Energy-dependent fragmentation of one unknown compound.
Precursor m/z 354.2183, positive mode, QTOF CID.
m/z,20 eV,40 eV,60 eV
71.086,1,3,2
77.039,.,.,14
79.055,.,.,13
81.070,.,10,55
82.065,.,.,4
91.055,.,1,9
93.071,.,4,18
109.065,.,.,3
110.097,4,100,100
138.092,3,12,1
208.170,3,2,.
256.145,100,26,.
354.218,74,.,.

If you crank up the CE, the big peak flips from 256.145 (C15H18N3O+) to 110.097 (C7H12N+).
1. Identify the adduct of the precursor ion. [M+H]+
2. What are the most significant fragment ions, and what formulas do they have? 256.145 C15H18N3O+, 138.092 C8H12NO+, 110.097 C7H12N+, 93.071 C7H9+, 81.070 C6H9+, 79.055 C6H7+, 77.039 C6H5+
3. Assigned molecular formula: C21H27N3O2
4. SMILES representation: CCC(CC)C(=O)N1CC2CCCC2(c2nc(-c3ccccc3)no2)C1
